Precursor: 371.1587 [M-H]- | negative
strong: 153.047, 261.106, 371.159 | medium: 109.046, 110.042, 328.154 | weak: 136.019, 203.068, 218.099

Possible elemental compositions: C13H29FN4O3S2 (-1.4 ppm), C21H22F2N2O2 (+2.8 ppm), C12H26ClFN6O4 (-7.6 ppm); 80 CHNOPSFCl formulas within 10 ppm. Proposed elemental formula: C21H22F2N2O2. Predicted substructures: amide, benzene ring, aryl fluoride. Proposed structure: NC(=O)c1cc(NC(=O)C2(Cc3cccc(F)c3)CCCCC2)ccc1F. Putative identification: 2-fluoro-5-{1-[(3-fluorophenyl)methyl]cyclohexaneamido}benzamide. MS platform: Bruker timsTOF Pro 2. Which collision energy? 40 eV. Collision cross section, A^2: 190.1.
